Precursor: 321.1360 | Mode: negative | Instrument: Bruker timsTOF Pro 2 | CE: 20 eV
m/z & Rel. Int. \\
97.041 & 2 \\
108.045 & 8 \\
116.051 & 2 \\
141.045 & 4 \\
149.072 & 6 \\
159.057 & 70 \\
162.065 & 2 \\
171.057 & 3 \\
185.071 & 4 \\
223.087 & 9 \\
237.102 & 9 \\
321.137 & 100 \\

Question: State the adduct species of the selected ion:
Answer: [M-H-H2O]-
Question: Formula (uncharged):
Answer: C18H20N4O3
Question: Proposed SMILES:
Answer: C1CCC(O)(Cc2nc(C)no2)CN1C(=O)c1cccc2cc[nH]c12
